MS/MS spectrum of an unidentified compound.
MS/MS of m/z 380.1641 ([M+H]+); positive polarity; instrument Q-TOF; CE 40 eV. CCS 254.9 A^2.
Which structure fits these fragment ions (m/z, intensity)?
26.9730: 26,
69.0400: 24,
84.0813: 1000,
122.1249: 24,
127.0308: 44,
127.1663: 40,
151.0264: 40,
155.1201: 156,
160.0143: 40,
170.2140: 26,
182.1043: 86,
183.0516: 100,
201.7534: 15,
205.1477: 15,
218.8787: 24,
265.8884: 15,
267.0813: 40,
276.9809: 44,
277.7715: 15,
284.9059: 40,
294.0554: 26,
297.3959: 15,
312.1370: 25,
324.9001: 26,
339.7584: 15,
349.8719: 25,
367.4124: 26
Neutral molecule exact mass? 379.1566
What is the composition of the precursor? C18H26N3O4S+
What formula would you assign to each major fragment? 267.0813 C12H15N2O3S+; 182.1043 C9H14N2O2+; 84.0813 C5H10N+
Assign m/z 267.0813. C12H15N2O3S+
What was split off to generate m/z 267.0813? C6H11NO
What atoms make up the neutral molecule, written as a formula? C18H25N3O4S
Total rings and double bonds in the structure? 8
What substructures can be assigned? lactam, urea, benzene ring
Enter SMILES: CCS(=O)(=O)c1cccc(CNC(=O)NC2CCN(C3CCC3)C2=O)c1
